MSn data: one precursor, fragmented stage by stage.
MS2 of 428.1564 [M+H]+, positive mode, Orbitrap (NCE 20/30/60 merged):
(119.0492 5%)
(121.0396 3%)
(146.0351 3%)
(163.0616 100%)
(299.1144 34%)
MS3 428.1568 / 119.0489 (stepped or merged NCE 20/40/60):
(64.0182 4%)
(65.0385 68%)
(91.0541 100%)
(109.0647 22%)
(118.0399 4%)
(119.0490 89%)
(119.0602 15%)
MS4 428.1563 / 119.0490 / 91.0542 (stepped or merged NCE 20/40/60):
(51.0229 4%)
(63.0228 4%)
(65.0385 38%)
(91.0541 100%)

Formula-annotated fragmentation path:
C20H22N5O6+, minus C12H15N5O5 gives C8H7O+, minus CO gives C7H7+
Write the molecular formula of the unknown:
C20H21N5O6
Which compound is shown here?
(2S)-2-[[4-[2-(4-hydroxy-2-imino-1,7-dihydropyrrolo[2,3-d]pyrimidin-5-yl)ethyl]benzoyl]amino]pentanedioic acid
Assigned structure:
Nc1nc(=O)c2c(CCc3ccc(C(=O)NC(CCC(=O)O)C(=O)O)cc3)c[nH]c2[nH]1
